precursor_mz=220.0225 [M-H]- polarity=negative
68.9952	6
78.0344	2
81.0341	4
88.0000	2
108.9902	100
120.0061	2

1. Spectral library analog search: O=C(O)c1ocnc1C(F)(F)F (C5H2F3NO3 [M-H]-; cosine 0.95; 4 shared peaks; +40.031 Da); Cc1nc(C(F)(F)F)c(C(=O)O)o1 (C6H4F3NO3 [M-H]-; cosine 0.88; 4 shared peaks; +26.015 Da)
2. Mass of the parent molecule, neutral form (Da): 221.0300
3. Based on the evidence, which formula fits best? C8H6F3NO3
4. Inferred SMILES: O=C(O)c1oc(C2CC2)nc1C(F)(F)F
5. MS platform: Orbitrap ID-X
6. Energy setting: 60% (normalized)
